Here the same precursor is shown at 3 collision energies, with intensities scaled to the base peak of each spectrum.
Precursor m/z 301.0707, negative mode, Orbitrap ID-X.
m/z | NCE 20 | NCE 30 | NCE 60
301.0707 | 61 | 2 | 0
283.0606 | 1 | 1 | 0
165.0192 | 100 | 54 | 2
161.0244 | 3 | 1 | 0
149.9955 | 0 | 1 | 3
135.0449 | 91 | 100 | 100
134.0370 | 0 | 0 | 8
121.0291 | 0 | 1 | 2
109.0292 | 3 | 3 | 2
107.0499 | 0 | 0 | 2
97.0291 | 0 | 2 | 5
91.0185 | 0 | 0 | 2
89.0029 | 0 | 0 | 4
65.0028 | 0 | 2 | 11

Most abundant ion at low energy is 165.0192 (C8H5O4-); at high energy it is 135.0449 (C8H7O2-).
ADDUCT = [M-H]-
FRAGMENTS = 165.0192 C8H5O4-, 135.0449 C8H7O2-
FORMULA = C16H14O6
CLASS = Phenylpropanoids and polyketides > Flavonoids > O-methylated flavonoids
SMILES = COc1cc(O)c2c(c1)OC(c1cc(O)cc(O)c1)CC2=O
NAME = Blumeatin
REPORTED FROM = Vitex agnus-castus, Dodonaea viscosa
